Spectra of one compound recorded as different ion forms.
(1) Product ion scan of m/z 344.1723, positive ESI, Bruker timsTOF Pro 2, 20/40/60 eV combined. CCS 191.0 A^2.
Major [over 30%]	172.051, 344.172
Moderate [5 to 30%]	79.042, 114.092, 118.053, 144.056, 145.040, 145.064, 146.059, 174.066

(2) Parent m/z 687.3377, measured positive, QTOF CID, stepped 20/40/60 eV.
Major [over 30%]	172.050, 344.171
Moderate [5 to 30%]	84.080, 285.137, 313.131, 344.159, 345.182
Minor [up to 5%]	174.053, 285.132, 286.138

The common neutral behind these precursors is 343.1650 from 344.1723 as [M+H]+, 343.1652 from 687.3377 as [2M+H]+.
formula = C17H21N5O3
fragments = from the [M+H]+ precursor, 174.066 C9H8N3O+, 172.051 C9H6N3O+, 144.056 C8H6N3+, 114.092 C6H12NO+, 79.042 C5H5N+
smiles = CNC(=O)C1(COC)CCCN1C(=O)c1cnn(-c2ccncc2)c1
